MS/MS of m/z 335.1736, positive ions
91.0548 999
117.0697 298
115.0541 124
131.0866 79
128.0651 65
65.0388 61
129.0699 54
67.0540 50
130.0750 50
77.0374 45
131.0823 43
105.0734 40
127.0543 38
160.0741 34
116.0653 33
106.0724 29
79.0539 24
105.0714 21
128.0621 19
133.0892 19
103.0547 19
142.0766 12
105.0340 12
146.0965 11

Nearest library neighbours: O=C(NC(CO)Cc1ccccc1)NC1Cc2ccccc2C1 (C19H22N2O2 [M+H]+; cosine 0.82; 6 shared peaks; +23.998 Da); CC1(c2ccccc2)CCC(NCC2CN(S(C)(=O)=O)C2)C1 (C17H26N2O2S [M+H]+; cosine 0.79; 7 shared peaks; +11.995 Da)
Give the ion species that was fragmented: [M+Na]+
Anyone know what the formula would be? C19H24N2O2
PRECURSOR_FORMULA: C19H24N2NaO2+
Diagnostic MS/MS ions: 91.0548 = benzyl/tropylium; 77.0374 = phenyl
Propose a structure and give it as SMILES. CC(C)c1cc(C(=O)N2CCC(c3ccccc3)CC2C)no1
Proposed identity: 2-methyl-4-phenyl-1-[5-(propan-2-yl)-1,2-oxazole-3-carbonyl]piperidine
Instrument: Bruker timsTOF Pro 2
Collision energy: 60 eV
CCS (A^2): 195.4
